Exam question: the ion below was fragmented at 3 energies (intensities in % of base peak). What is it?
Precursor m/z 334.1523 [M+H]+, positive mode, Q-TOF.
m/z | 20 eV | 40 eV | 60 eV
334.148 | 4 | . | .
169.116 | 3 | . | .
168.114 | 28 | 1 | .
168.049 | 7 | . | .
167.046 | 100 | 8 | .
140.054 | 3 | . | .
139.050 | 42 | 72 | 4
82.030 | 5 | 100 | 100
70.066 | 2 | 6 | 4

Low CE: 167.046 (C7H7N2O3+) most intense. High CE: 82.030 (C4H4NO+) most intense.
- Annotate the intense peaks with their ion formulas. 168.114 C8H14N3O+; 167.046 C7H7N2O3+; 139.050 C6H7N2O2+; 82.030 C4H4NO+
- What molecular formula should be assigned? C15H19N5O4
- Predicted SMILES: CCc1nc(C2CCCN2C(=O)Cn2ccc(=O)n(C)c2=O)no1
